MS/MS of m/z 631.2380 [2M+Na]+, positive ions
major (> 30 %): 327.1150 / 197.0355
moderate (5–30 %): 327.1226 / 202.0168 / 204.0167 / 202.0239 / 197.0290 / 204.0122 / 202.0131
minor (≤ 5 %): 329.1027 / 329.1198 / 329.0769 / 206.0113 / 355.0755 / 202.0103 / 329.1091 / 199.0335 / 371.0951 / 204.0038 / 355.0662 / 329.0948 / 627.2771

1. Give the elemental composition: C16H20N2O2S
2. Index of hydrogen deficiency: 8
3. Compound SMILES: N#CC1CCC(S(=O)(=O)NC2CCCc3ccccc32)C1
4. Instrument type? Bruker timsTOF Pro 2
5. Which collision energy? 40 eV
6. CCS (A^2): 237.7
